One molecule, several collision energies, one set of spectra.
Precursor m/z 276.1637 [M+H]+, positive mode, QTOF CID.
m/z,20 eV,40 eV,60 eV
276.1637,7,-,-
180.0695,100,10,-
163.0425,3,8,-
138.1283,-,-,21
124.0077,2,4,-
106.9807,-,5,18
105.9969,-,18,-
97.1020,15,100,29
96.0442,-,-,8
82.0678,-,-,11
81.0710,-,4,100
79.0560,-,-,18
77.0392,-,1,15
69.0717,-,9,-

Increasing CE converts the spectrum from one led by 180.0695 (C6H14NO3S+) to one led by 81.0710 (C6H9+).
1. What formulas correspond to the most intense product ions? 180.0695 C6H14NO3S+, 138.1283 C9H16N+, 106.9807 C2H3O3S+, 105.9969 C2H4NO2S+, 97.1020 C7H13+, 81.0710 C6H9+, 77.0392 C6H5+
2. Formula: C13H25NO3S
3. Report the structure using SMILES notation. CC(C)CS(=O)(=O)CC(=O)NC1CCC(C)CC1
